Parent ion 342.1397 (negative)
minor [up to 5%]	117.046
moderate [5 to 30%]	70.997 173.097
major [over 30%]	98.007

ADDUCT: [M-H]-
FORMULA: C17H21N5OS
FRAGMENTS: 98.007 C4H4NS-
GROUPS: amide; pyridine; pyrazole; thiazole
SMILES: Cc1csc(CNC(=O)c2cc(C(C)C)nc3c2c(C)nn3C)n1
NAME: 1,3-dimethyl-N-[(4-methyl-1,3-thiazol-2-yl)methyl]-6-(propan-2-yl)-1H-pyrazolo[3,4-b]pyridine-4-carboxamide
INSTRUMENT: Bruker timsTOF Pro 2
COLLISION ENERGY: 60 eV
CCS: 191.3
